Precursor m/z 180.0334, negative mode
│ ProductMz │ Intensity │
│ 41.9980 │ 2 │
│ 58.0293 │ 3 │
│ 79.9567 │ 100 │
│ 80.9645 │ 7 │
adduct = [M-H]-
formula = C5H11NO4S
smiles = CC(=O)NCCCS(=O)(=O)O
name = Acamprosate
instrument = Orbitrap ID-X
collision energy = NCE 60
